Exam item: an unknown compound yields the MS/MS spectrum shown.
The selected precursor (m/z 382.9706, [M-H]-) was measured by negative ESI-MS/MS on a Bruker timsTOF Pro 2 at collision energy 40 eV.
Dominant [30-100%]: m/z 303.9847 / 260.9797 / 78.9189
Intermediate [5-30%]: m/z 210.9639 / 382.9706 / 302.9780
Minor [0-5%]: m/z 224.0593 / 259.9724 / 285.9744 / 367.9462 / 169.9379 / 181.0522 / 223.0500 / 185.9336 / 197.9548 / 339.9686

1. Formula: C14H13BrN2O4S
2. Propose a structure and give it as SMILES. c1cccc(NS(=O)(=O)c2ccc(Br)c(OC)c2)c1C(N)=O
